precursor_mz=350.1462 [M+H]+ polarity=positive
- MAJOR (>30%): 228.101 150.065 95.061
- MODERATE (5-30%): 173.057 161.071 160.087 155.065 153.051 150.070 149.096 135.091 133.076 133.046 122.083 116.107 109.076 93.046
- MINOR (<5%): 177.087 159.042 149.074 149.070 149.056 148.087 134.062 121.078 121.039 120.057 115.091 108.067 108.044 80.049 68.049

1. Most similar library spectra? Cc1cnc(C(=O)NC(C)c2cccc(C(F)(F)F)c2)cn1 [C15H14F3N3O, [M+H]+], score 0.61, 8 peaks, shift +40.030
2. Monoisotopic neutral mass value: 349.1402
3. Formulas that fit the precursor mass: C21H17F2N3 (-0.4 ppm), C13H21F2N5O2S (+1.5 ppm), C18H18F3N3O (-3.6 ppm); 63 CHNOPSFCl formulas within 10 ppm
4. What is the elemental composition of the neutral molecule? C18H18F3N3O
5. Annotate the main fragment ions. 228.101 C12H13F3N+; 150.065 C7H8N3O+; 95.061 C5H7N2+
6. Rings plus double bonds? 10
7. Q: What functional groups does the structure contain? amide, benzene ring, trifluoromethyl
8. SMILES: Cc1cnc(C(=O)N(C2CC2)C(C)c2cccc(C(F)(F)F)c2)cn1
9. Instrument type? Bruker timsTOF Pro 2
10. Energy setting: 40 eV
11. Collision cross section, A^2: 253.3
